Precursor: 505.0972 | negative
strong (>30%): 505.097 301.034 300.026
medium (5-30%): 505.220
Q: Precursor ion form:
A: [M-H]-
Q: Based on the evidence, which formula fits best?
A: C23H22O13
Q: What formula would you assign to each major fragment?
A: 301.034 C15H9O7-, 300.026 C15H8O7-
Q: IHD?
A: 13
Q: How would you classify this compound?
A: Flavonoid glycosides
Q: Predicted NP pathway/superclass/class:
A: Shikimates and Phenylpropanoids; Flavonoids; Flavonols
Q: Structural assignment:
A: CC(=O)OCC1OC(Oc2c(-c3ccc(O)c(O)c3)oc3cc(O)cc(O)c3c2=O)C(O)C(O)C1O
Q: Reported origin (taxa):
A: Morus alba, Consolida oliveriana and 3 more
Q: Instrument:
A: Orbitrap ID-X
Q: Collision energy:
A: NCE 20%
